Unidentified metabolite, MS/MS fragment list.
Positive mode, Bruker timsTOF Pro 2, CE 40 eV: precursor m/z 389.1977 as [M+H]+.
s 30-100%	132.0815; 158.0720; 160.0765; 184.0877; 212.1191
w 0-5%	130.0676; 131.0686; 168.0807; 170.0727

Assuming [M+H]+, what neutral mass results? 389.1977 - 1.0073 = 388.1904 Da.
Accurate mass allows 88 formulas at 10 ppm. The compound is C23H24N4O2 (+1.3 ppm, 14 rings plus double bonds).
Explaining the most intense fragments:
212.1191 C13H14N3+, loss of C10H11NO2
184.0877 C11H10N3+, loss of C12H15NO2
160.0765 C10H10NO+, loss of C13H15N3O
158.0720 C9H8N3+, loss of C14H17NO2
132.0815 C9H10N+, loss of C14H15N3O2
Identified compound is 1-(phthalazin-1-yl)piperidin-4-yl 1-methyl-2,3-dihydro-1H-indole-6-carboxylate; C23H24N4O2; CN1CCc2ccc(C(=O)OC3CCN(c4nncc5ccccc45)CC3)cc21
